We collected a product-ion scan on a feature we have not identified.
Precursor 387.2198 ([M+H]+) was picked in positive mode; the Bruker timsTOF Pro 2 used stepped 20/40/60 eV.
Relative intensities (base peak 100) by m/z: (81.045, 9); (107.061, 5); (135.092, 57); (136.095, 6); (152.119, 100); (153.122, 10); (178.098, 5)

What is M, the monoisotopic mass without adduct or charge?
386.2118
Precursor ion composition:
C21H28FN4O2+
Assign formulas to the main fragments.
178.098 C9H12N3O+; 107.061 C6H7N2+; 81.045 C4H5N2+
Fragment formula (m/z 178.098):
C9H12N3O+
Which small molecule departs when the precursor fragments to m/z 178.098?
C12H16FNO
Composition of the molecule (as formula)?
C21H27FN4O2
rdbe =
10
Substructures:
urea; benzene ring; piperidine; pyrazole; aryl fluoride
Annotated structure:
O=C(NCC1(c2ccc(F)cc2)CCOCC1)N1CCCCC1c1cc[nH]n1
